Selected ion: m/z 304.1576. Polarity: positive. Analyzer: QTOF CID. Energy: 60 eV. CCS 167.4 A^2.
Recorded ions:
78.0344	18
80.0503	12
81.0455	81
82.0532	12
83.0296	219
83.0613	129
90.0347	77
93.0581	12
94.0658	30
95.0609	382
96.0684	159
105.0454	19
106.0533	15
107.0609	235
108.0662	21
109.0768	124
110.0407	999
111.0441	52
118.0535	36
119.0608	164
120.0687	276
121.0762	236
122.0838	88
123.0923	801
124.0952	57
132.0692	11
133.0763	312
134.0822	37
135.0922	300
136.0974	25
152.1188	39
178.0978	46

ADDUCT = [M+H]+
FRAGMENTS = 135.0922 C8H11N2+; 133.0763 C8H9N2+; 121.0762 C7H9N2+; 119.0608 C7H7N2+; 110.0407 C6H5FN+; 107.0609 C6H7N2+; 95.0609 C5H7N2+; 83.0613 C4H7N2+
FORMULA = C15H18FN5O
GROUPS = urea, pyridine, pyrrolidine, imidazole, aryl fluoride
SMILES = Cn1ccnc1C1CCN(C(=O)NCc2ccc(F)cn2)C1
